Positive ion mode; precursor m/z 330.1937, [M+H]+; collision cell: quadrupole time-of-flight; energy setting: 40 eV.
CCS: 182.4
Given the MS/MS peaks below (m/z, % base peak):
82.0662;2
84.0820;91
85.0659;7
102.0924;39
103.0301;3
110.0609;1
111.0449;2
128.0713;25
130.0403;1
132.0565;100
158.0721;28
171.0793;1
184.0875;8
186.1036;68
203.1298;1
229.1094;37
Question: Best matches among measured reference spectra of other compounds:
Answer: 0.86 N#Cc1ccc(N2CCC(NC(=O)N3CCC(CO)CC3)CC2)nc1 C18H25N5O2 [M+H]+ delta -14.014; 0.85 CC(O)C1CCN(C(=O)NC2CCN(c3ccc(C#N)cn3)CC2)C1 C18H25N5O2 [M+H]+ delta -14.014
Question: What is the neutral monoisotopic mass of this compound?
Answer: 329.1852
Question: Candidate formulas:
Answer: C15H28N3O3P (-1.2 ppm), C17H23N5O2 (+3.8 ppm), C9H28ClN9S (-3.8 ppm), C9H27N7O4S (+5.8 ppm), C14H27N5O2S (-6.4 ppm); 25 CHNOPSFCl formulas within 10 ppm
Question: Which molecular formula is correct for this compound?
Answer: C17H23N5O2
Question: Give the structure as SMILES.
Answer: N#Cc1ccc(N2CCC(NC(=O)N3CCCC(O)C3)CC2)nc1
Question: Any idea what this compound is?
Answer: N-[1-(5-cyanopyridin-2-yl)piperidin-4-yl]-3-hydroxypiperidine-1-carboxamide
